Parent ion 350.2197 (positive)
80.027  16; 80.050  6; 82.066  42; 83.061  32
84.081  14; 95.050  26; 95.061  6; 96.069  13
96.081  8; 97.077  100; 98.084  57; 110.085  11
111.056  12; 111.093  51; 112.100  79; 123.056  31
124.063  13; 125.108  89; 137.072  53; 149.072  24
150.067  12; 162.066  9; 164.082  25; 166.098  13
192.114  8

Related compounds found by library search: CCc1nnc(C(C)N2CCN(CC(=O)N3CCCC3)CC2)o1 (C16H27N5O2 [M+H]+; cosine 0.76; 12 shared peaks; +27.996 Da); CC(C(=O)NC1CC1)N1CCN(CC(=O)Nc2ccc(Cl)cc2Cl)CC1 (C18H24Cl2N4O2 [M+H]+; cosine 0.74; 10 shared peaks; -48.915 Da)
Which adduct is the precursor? [M+H]+
Formula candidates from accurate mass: C14H28FN5O4 (-0.3 ppm), C17H27N5O3 (+3.0 ppm), C17H27F4N3 (-4.8 ppm), C12H25F2N9O (-7.4 ppm), C22H27N3O (-8.6 ppm); 19 CHNOPSFCl formulas within 10 ppm
Write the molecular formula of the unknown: C17H27N5O3
Name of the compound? 2-{4-[(6-methoxypyridazin-3-yl)methyl]piperazin-1-yl}-1-(morpholin-4-yl)propan-1-one
Annotation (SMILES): COc1ccc(CN2CCN(C(C)C(=O)N3CCOCC3)CC2)nn1
Instrument: Bruker timsTOF Pro 2
Which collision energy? 60 eV
CCS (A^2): 182.7
